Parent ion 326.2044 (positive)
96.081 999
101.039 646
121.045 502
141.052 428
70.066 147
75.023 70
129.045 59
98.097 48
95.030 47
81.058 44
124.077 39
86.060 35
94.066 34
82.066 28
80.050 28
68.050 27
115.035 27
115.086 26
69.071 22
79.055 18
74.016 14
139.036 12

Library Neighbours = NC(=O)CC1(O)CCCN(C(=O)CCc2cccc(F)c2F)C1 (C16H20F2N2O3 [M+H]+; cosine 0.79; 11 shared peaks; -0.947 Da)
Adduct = [M+H]+
Formula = C17H25F2N3O
Fragments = 141.052 C8H7F2+; 101.039 C8H5+; 96.081 C6H10N+
Groups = amide; secondary amine; tertiary amine; benzene ring; piperidine; aryl fluoride
Smiles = CC(NC1CCN(CC(=O)N(C)C)CC1)c1cc(F)cc(F)c1
Instrument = Bruker timsTOF Pro 2
Collision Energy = 60 eV
Ccs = 176.5
